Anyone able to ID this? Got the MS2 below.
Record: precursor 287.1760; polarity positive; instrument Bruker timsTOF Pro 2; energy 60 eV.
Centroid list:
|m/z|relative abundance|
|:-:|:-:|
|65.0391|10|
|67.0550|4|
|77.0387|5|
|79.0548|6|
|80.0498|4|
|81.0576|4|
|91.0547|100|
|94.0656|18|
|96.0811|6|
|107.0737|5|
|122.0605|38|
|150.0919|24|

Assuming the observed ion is [M+H]+, M is 287.1760 - 1.0073 = 286.1687 Da.
Taking C17H22N2O2 from the 16 candidates at 10 ppm (+2.1 ppm error, RDBE 8).
Proposed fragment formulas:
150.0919 C9H12NO+, loss of C8H11NO
122.0605 C7H8NO+, loss of C10H15NO
107.0737 C7H9N+, loss of C10H14NO2
96.0811 C6H10N+, loss of C11H13NO2
94.0656 C6H8N+, loss of C11H15NO2
91.0547 C7H7+, loss of C10H16N2O2; benzyl/tropylium
79.0548 C6H7+, loss of C11H16N2O2
77.0387 C6H5+, loss of C11H18N2O2; phenyl
65.0391 C5H5+, loss of C12H18N2O2
The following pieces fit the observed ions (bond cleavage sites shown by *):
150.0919 *C(=O)c1cc(C)n(CC)c1C
96.0811 *c1cc(C)n(*)c1C
94.0656 *c1cc(C)n(*)c1C
91.0547 *Cc1ccccc1*
The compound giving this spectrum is 1-ethyl-N-[(2-methoxyphenyl)methyl]-2,5-dimethyl-1H-pyrrole-3-carboxamide, C17H22N2O2, SMILES CCn1c(C)cc(C(=O)NCc2ccccc2OC)c1C.
